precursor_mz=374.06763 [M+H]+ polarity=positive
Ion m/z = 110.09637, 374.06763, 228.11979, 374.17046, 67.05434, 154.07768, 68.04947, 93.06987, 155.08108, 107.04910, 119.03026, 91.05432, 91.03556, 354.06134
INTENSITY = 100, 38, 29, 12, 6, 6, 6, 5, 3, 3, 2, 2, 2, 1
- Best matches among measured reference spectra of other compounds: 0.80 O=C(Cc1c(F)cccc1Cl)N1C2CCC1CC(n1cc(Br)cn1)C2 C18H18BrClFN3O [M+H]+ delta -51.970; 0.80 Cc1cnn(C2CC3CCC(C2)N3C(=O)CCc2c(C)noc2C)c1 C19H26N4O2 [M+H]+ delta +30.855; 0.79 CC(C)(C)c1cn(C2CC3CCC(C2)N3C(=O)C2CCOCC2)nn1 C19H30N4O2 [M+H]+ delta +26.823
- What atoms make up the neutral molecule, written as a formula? C15H18BrF2N3O
- Which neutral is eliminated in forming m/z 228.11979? C3H3BrN2
- Best-matching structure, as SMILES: O=C(C1CC(F)(F)C1)N1C2CCC1CC(n1cc(Br)cn1)C2
- MS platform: Orbitrap ID-X
- Energy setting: merged NCE 20/45/60
